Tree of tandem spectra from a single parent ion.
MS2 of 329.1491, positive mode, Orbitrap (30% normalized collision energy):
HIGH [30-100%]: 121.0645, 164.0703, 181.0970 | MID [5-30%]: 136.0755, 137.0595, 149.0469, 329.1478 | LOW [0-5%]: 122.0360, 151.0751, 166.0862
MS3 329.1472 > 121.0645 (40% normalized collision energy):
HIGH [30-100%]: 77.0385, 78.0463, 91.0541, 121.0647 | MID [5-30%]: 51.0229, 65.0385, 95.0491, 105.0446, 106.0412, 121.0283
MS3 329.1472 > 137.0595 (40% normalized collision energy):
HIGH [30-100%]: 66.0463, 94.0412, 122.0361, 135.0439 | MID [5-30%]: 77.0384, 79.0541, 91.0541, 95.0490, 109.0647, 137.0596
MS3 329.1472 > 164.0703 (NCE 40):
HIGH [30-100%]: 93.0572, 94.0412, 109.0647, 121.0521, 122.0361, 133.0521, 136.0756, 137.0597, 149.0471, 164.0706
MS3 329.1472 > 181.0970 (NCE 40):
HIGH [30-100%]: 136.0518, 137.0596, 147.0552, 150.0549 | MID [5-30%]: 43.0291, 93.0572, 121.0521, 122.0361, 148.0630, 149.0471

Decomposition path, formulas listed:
C18H21N2O4+ -(C10H12N2O3)-> C8H9O+
C18H21N2O4+ -(C10H12N2O2)-> C8H9O2+
C18H21N2O4+ -(C9H11NO2)-> C9H10NO2+
C18H21N2O4+ -(C9H8O2)-> C9H13N2O2+
Q: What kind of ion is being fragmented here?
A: [M+H]+
Q: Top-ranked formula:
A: C18H20N2O4
Q: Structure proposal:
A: COc1ccc(CC(=O)NN=Cc2cccc(OC)c2OC)cc1
